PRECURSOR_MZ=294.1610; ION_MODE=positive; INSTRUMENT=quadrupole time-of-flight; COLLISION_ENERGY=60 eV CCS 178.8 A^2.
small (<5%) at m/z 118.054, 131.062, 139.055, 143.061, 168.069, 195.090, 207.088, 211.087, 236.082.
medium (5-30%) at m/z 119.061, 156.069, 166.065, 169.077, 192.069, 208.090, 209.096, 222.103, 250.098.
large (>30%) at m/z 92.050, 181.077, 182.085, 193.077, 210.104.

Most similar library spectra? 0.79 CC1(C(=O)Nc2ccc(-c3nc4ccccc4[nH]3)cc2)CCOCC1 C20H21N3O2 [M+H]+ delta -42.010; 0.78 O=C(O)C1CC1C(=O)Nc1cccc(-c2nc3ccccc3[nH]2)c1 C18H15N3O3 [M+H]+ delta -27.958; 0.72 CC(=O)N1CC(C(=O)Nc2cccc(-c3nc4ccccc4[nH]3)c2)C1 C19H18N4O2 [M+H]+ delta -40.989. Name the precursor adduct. [M+H]+. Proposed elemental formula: C18H19N3O. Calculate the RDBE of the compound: 11. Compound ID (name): N-[3-(1H-1,3-benzodiazol-2-yl)phenyl]-3-methylbutanamide. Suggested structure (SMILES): CC(C)CC(=O)Nc1cccc(-c2nc3ccccc3[nH]2)c1.
